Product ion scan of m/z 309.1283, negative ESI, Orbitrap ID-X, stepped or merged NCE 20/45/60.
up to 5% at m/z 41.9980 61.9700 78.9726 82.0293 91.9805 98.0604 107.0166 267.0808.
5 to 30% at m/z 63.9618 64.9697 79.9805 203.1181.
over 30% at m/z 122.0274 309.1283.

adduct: [M-H]-
candidate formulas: C15H22N2O3S (+1.5 ppm), C10H17F3N6O2 (-3.0 ppm), C10H23ClN6OS (+4.3 ppm); 21 CHNOPSFCl formulas within 5 ppm
formula: C15H22N2O3S
smiles: CCCS(=O)(=O)NCC1CC(=O)N(Cc2ccccc2)C1
